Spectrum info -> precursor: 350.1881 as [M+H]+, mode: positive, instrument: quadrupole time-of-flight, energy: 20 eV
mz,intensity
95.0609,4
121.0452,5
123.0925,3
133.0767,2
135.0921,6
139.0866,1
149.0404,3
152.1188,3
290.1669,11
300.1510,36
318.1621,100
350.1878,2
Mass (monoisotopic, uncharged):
349.1802
Which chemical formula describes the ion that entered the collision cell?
C18H25FN3O3+
Elemental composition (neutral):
C18H24FN3O3
Can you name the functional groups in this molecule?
amide, alcohol, methoxy, benzene ring, pyrazole, aryl fluoride
Top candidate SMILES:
COC(C)(C(=O)NCC(CO)Cc1cnn(C)c1)c1ccccc1F
